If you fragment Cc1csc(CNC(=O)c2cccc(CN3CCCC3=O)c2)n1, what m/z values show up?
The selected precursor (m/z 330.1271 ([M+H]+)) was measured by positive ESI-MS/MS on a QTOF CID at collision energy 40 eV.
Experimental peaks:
Intense [30-100%]: 119.0495	202.0865. Moderate [5-30%]: 91.0549	112.0220	174.0917. Faint [0-5%]: 146.0974	98.0604.
Ion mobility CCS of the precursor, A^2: 181.4
